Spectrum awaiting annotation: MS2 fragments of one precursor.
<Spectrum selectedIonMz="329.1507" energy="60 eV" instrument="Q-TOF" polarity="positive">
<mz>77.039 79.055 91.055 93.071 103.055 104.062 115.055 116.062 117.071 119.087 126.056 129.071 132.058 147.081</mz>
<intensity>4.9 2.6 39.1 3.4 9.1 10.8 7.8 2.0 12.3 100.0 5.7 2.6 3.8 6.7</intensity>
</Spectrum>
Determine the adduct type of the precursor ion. [M+H]+. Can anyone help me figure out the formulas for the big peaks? 119.087 C9H11+; 117.071 C9H9+; 104.062 C8H8+; 103.055 C8H7+; 91.055 C7H7+. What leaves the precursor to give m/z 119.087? C9H10N2O4. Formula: C18H20N2O4. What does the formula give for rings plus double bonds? 10. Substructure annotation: amide; alcohol; benzene ring. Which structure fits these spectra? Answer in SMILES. Cc1cc2c(cc1C)OC(C(=O)N1CC(c3cc(CO)on3)C1)C2.
